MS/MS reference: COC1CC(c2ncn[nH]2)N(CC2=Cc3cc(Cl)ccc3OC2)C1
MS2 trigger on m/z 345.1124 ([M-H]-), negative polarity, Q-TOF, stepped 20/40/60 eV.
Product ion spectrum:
345.1131:100 313.0879:45 277.1109:9 206.0374:8 205.1094:8 196.0538:12 194.0385:25 173.0830:20 167.0261:6 165.0783:17 150.0544:5 134.0358:6 133.0520:32 126.9945:4 122.0350:4 94.0410:6
CCS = 185.1
